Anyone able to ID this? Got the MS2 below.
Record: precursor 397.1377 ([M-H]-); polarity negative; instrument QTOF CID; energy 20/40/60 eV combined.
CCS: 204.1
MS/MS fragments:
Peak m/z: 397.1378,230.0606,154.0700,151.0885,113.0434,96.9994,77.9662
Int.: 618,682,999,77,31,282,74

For [M-H]- the neutral molecule weighs 397.1377 + 1.0073 = 398.1450.
10 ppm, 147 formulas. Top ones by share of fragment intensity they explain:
C17H26N4O3S2 +0.9 ppm, 100%
C14H22ClF3N6O2 +1.2 ppm, 100%
C17H24ClFN6S -1.5 ppm, 100%
Rather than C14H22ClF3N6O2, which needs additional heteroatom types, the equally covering C17H26N4O3S2 is selected (+0.9 ppm, RDBE 7).
Annotated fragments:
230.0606 C8H12N3O3S-, loss of C9H13NS
154.0700 C8H12NS-, loss of C9H13N3O3S
151.0885 C8H11N2O-, loss of C9H14N2O2S2
96.9994 C4H3NS-, loss of C13H22N3O3S
77.9662 NO2S-, loss of C17H25N3OS
Structural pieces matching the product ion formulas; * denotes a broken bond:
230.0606 *NS(=O)(=O)c1cnn(C2CCOCC2)c1
154.0700 *Cc1nc(C(C)(C)C)cs1
151.0885 *c1cnn(C2CCOCC2)c1
96.9994 *Cc1nc(*)cs1
Correct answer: CC(C)(C)c1csc(CCNS(=O)(=O)c2cnn(C3CCOCC3)c2)n1 with formula C17H26N4O3S2
